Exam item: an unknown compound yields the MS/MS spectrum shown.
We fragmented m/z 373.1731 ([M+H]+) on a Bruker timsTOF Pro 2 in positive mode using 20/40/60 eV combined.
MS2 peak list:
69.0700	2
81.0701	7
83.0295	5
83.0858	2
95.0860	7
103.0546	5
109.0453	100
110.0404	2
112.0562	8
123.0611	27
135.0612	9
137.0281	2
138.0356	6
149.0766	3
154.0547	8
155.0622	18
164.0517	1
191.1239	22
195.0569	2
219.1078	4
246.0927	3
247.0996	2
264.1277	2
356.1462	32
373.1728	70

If [M+H]+ is correct, the neutral compound is 373.1731 - 1.0073 = 372.1658 Da.
Elemental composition C21H22F2N2O2 (+2.4 ppm, RDBE 11), picked from 82 formulas within 10 ppm.
The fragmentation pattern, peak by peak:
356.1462 C21H20F2NO2+, loss of ammonia (H3N)
112.0562 C6H7FN+, loss of C15H16FNO2
109.0453 C7H6F+, loss of C14H17FN2O2; fluorobenzyl
95.0860 C7H11+, loss of C14H12F2N2O2
81.0701 C6H9+, loss of C15H14F2N2O2
Matched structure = 2-fluoro-5-{1-[(3-fluorophenyl)methyl]cyclohexaneamido}benzamide, C21H22F2N2O2, c1cc(F)c(C(N)=O)cc1NC(=O)C1(Cc2cccc(F)c2)CCCCC1
